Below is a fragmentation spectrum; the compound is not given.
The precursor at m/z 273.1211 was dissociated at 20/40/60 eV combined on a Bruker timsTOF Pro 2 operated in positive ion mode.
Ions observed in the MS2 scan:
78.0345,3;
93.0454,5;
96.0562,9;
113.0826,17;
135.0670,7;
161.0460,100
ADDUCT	[M+H]+
FORMULA	C11H12N8O
SMILES	Cc1n[nH]c(CNC(=O)Nc2nc3ccccn3n2)n1
NAME	3-[(3-methyl-1H-1,2,4-triazol-5-yl)methyl]-1-{[1,2,4]triazolo[1,5-a]pyridin-2-yl}urea
